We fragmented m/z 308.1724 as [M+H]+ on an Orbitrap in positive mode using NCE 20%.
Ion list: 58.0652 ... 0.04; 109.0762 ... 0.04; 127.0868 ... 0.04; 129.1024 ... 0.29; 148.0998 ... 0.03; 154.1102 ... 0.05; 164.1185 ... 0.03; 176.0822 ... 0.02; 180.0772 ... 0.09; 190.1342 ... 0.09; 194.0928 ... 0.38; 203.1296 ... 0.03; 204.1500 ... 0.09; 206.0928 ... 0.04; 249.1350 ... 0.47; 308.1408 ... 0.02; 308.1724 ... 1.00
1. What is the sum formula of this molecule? C14H21N5O3
2. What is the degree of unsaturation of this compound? 7
3. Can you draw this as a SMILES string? CNC(=O)CN1CCCN(c2nccc(C)c2[N+](=O)[O-])CC1
